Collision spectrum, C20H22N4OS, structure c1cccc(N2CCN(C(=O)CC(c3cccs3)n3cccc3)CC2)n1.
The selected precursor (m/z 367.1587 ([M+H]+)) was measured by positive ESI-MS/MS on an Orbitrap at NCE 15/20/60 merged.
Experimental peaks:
strong (>30%): 300.1165 [C16H18N3OS+] 137.0053 [C7H5OS+] 164.1181 [C9H14N3+]
medium (5-30%): 121.0756 [C7H9N2+] 109.0103 [C6H5S+] 367.1582 [C20H23N4OS+] 147.0914 [C9H11N2+] 148.0866 [C8H10N3+] 190.0974 [C10H12N3O+]
weak (<5%): 119.0601 [C7H7N2+] 162.1025 [C9H12N3+] 162.0371 [C9H8NS+] 96.0440 [C5H6NO+]
